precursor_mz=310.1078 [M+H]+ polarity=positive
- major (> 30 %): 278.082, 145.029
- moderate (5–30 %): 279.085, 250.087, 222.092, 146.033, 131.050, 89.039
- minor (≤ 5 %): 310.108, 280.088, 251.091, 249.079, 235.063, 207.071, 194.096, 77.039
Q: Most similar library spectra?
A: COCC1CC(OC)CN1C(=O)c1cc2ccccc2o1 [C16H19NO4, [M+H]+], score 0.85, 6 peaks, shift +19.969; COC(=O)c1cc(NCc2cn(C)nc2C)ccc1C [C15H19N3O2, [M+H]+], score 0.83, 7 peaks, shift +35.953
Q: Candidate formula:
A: C18H15NO4
Q: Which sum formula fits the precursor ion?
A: C18H16NO4+
Q: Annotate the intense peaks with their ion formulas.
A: 278.082 C17H12NO3+; 250.087 C16H12NO2+; 145.029 C9H5O2+; 131.050 C9H7O+; 89.039 C7H5+
Q: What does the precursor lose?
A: CH4O (methanol) to 278.082
Q: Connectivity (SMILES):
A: COC(=O)c1ccc(C)c(NC(=O)c2cc3ccccc3o2)c1
Q: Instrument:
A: Bruker timsTOF Pro 2
Q: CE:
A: 20/40/60 eV combined
Q: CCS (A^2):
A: 176.4
